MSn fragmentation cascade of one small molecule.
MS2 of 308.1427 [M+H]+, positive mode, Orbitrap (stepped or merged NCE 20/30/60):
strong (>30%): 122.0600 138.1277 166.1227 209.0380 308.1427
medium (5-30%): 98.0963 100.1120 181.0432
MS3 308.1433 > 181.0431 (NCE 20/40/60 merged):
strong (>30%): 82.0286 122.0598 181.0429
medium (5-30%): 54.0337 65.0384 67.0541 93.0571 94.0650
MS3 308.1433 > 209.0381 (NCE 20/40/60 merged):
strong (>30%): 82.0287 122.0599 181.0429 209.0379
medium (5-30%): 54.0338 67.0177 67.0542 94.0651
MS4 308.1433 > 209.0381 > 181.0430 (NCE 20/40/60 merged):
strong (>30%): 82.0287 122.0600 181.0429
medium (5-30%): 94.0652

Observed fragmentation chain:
C15H22N3O2S+ -(C7H13NO)-> C8H9N2OS+
C15H22N3O2S+ -(C6H13N)-> C9H9N2O2S+ -(CO)-> C8H9N2OS+
{"formula": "C15H21N3O2S", "smiles": "Cc1cnc2n(c1=O)C(CC(=O)N1CCC(C)CC1)CS2"}
